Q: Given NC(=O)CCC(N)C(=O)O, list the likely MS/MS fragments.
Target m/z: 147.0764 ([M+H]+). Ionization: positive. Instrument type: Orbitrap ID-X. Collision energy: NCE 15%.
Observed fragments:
> 30 %: 84.044 [C4H6NO+]; 130.049 [C5H8NO3+] | 5–30 %: 101.071 [C4H9N2O+]; 123.991; 147.076 [C5H11N2O3+]
